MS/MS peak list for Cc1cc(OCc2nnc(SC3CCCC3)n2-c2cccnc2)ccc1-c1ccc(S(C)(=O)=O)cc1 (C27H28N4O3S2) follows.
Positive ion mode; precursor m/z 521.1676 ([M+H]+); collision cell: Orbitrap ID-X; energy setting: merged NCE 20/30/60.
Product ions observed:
Strong, > 30 %: 191.0386 [C8H7N4S+], 133.0635, 150.0121. Medium, 5–30 %: 151.0199, 192.0465 [C8H8N4S+], 453.1047 [C22H21N4O3S2+], 521.1666 [C27H29N4O3S2+], 260.1090.
